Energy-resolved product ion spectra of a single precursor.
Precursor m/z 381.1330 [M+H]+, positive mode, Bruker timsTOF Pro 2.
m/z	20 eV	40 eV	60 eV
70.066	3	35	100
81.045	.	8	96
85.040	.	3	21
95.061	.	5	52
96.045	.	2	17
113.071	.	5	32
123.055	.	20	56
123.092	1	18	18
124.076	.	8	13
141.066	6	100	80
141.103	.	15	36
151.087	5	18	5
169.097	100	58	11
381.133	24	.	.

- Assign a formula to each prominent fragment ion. 141.103 C7H13N2O+, 124.076 C7H10NO+, 123.092 C7H11N2+, 113.071 C5H9N2O+, 96.045 C5H6NO+, 95.061 C5H7N2+, 85.040 C3H5N2O+, 81.045 C4H5N2+
- Molecular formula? C17H21ClN4O4
- Resolved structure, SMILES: COc1cc(-c2noc(CCC(=O)N3CCC(N)C3)n2)cc(Cl)c1OC
